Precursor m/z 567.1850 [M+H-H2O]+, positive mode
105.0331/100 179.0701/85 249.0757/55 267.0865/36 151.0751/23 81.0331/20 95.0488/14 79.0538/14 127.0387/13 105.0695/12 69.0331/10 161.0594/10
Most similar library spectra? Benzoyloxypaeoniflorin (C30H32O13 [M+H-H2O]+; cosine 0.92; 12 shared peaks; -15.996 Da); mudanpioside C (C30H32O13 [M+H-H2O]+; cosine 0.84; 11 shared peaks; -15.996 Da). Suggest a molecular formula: C30H32O12. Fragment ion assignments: 267.0865 C13H15O6+; 249.0757 C13H13O5+; 179.0701 C10H11O3+; 151.0751 C9H11O2+; 105.0331 C7H5O+. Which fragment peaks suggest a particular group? 105.0331 = benzoyl. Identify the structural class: Prenol lipids / Terpene glycosides. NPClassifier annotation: Terpenoids > Monoterpenoids > Pinane monoterpenoids. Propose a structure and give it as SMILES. O=C(OCC12C3OC4(O)CC(C)(O3)C1(OC1OC(COC(=O)c3ccccc3)C(O)C(O)C1O)CC42)c1ccccc1. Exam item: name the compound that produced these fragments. Benzoylpaeoniflorin. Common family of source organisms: Paeoniaceae. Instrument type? Orbitrap ID-X. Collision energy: stepped or merged NCE 15/20/60.
